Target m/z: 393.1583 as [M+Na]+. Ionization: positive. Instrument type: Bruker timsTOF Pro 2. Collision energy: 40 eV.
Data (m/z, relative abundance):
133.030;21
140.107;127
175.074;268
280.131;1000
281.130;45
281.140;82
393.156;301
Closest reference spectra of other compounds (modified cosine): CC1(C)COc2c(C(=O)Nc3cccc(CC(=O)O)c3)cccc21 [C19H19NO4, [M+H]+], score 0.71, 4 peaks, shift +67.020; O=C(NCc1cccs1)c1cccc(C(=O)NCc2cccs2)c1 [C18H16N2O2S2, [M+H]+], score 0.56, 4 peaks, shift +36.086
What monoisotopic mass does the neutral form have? 370.1693
Which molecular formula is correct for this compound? C21H23FN2O3
Major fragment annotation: 280.131 C16H19NNaO2+
Name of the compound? 2-{[1-(3,3-dimethyl-2,3-dihydro-1-benzofuran-7-carbonyl)piperidin-4-yl]oxy}-3-fluoropyridine
Which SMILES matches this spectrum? CC1(C)COc2c(C(=O)N3CCC(Oc4ncccc4F)CC3)cccc21
